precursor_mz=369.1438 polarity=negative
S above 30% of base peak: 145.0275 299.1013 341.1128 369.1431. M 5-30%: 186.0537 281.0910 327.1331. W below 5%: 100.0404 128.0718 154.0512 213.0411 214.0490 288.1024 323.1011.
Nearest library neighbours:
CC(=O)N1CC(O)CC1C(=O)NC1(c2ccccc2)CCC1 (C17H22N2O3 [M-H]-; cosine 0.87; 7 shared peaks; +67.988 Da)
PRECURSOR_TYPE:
[M-H]-
Possible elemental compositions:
C13H27N2O8P (+1.6 ppm), C18H21F3N2O3 (+1.8 ppm), C13H22ClF3N6O (+4.1 ppm), C15H23ClF4N4 (-9.9 ppm); 89 CHNOPSFCl formulas within 10 ppm
Elemental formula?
C18H21F3N2O3
Unsaturation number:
8
Output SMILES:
CC(=O)N1CC(O)CC1C(=O)NC1(c2cccc(C(F)(F)F)c2)CCC1
Which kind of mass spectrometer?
Bruker timsTOF Pro 2
Energy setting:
stepped 20/40/60 eV
Collision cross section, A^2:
181.7
